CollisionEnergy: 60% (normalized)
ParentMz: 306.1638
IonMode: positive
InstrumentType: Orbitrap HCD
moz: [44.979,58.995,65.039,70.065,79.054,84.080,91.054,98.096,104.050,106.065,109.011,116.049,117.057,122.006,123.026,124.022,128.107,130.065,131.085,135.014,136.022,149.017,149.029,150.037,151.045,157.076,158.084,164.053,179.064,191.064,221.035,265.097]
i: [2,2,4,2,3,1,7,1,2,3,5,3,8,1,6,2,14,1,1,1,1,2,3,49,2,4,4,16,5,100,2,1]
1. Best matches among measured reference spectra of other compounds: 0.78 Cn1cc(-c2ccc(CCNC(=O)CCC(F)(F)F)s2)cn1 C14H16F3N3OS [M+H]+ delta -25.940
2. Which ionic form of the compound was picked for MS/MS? [M+H]+
3. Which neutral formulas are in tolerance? C16H23N3OS (+1.1 ppm), C14H25FNO3P (+3.0 ppm), C11H18F3N7 (-3.5 ppm), C13H21F6N (-4.2 ppm), C14H28NO2PS (-4.3 ppm); 11 CHNOPSFCl formulas within 5 ppm
4. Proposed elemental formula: C16H23N3OS
5. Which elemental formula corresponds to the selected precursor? C16H24N3OS+
6. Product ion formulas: 191.064 C10H11N2S+, 179.064 C9H11N2S+, 128.107 C7H14NO+
7. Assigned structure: Cc1nc(C)c2c(C)c(CNCC3CCCCO3)sc2n1
